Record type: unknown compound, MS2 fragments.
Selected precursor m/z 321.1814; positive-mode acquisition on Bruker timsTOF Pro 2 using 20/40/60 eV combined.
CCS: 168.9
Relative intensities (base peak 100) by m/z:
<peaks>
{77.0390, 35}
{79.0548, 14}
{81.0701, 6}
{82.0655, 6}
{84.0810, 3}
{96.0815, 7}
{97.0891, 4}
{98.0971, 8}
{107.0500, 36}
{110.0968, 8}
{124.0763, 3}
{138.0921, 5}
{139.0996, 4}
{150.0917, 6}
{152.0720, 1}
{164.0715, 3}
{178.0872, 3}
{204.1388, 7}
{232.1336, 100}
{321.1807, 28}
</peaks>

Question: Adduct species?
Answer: [M+H]+
Question: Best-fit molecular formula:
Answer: C17H24N2O4
Question: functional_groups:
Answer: carboxylic acid; amide; tertiary amine; benzene ring
Question: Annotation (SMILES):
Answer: CN(CC(=O)O)C1CCCN(C(=O)COc2ccccc2)CC1
Question: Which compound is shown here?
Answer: 2-{methyl[1-(2-phenoxyacetyl)azepan-4-yl]amino}acetic acid
